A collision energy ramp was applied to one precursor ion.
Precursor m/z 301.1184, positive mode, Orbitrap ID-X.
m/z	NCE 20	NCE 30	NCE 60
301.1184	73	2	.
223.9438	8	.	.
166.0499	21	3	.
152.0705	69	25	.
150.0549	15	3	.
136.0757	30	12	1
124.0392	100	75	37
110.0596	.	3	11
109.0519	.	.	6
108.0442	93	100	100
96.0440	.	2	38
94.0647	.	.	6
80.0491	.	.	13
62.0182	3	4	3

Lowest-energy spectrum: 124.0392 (C6H6NO2+) on top. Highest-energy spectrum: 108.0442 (C6H6NO+) on top.
1. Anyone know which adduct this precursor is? [M+H]+
2. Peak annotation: 166.0499 C8H8NO3+; 152.0705 C8H10NO2+; 150.0549 C8H8NO2+; 136.0757 C8H10NO+; 124.0392 C6H6NO2+; 110.0596 C6H8NO+; 108.0442 C6H6NO+; 96.0440 C5H6NO+
3. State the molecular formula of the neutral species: C16H16N2O4
4. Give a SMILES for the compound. CC(=O)Nc1ccc(Oc2ccc(NC(C)=O)cc2O)cc1
